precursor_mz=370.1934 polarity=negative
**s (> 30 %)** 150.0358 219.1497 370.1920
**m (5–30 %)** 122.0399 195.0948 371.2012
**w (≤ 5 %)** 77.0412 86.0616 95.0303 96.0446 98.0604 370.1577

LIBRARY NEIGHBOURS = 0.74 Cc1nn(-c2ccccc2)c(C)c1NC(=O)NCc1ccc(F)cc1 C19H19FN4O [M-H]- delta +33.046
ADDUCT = [M-H]-
FORMULA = C21H26FN3O2
FRAGMENTS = 219.1497 C13H19N2O-, 195.0948 C10H12FN2O-, 150.0358 C8H5FNO-, 122.0399 C7H5FN-, 96.0446 C5H6NO-, 86.0616 C4H8NO-
RDBE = 10
SMILES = CN(CC1(O)CCN(Cc2ccccc2)C1)C(=O)NCc1cccc(F)c1
INSTRUMENT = Bruker timsTOF Pro 2
COLLISION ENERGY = 20/40/60 eV combined
CCS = 200.9
